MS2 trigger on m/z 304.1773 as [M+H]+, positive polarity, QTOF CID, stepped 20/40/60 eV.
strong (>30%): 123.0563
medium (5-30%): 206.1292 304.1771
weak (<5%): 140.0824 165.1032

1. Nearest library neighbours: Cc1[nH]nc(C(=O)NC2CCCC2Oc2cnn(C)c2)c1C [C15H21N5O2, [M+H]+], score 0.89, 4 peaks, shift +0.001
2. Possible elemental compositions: C10H24F3N5S (-1.4 ppm), C15H21N5O2 (+1.6 ppm), C12H22FN5O3 (-2.1 ppm), C15H29NOS2 (+3.2 ppm); 14 CHNOPSFCl formulas within 10 ppm
3. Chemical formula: C15H21N5O2
4. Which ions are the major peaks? 206.1292 C11H16N3O+, 123.0563 C6H7N2O+
5. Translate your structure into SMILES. Cc1cn(C)nc1C(=O)NC1CCCC1Oc1cnn(C)c1
